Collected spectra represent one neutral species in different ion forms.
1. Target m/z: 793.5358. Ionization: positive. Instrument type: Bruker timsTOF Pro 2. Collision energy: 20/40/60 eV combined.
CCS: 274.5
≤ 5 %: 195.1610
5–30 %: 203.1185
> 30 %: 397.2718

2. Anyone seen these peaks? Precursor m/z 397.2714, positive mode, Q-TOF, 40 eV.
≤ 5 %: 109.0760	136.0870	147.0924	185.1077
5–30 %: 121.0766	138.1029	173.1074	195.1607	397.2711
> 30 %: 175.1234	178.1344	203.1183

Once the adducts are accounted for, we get 396.2643 from 793.5358 as [2M+H]+; 396.2641 from 397.2714 as [M+H]+.
formula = C22H32N6O
fragments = from the [2M+H]+ precursor, 397.2718 C22H33N6O+; 203.1185 C12H15N2O+
smiles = CCC(NC(=O)C1CCN(c2ccc(C)cn2)CC1)c1nnc2n1CCCCC2
